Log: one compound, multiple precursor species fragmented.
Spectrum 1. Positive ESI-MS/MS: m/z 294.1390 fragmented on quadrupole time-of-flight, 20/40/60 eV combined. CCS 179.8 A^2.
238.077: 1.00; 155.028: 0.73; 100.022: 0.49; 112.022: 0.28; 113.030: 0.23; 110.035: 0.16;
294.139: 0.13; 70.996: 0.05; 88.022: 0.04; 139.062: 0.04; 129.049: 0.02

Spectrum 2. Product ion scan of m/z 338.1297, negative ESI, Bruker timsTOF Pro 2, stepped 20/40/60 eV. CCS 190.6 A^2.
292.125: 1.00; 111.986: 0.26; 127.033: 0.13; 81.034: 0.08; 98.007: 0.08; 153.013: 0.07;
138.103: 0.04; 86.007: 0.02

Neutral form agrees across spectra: 293.1317 from 294.1390 as [M+H]+, 293.1315 from 338.1297 as [M+HCOO]-.
formula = C13H19N5OS
fragments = from the [M+H]+ precursor, 238.077 C9H12N5OS+, 155.028 C6H7N2OS+, 113.030 C5H7NS+, 112.022 C5H6NS+, 100.022 C4H6NS+
smiles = Cc1ncc(CNC(=O)Nc2cnn(C(C)(C)C)c2)s1
